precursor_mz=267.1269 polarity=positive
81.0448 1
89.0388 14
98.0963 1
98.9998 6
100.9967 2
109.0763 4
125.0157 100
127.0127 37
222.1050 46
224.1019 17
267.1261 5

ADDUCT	[M+H]+
FORMULA	C14H19ClN2O
DIAGNOSTIC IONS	125.0157 = chlorobenzyl
SMILES	NC(=O)C1(NCc2ccc(Cl)cc2)CCCCC1
INSTRUMENT	Bruker timsTOF Pro 2
COLLISION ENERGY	stepped 20/40/60 eV
CCS	162.9
